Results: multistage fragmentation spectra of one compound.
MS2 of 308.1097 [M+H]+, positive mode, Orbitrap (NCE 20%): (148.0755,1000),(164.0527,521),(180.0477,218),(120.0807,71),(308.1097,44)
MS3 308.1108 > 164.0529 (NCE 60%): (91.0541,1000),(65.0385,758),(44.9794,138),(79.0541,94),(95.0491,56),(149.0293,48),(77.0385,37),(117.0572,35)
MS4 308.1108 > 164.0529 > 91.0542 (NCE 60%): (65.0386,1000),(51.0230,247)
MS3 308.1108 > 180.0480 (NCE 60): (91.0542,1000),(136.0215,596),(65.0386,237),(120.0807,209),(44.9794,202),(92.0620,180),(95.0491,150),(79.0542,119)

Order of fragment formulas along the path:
C19H18NOS+ -(C10H8O)-> C9H10NS+ -(C2H3NS)-> C7H7+
C19H18NOS+ -(C10H8)-> C9H10NOS+
Formula: C19H17NOS
Class: Benzenoids / Naphthalenes
Smiles: Cc1cccc(N(C)C(=S)Oc2ccc3ccccc3c2)c1
Name: tolnaftate
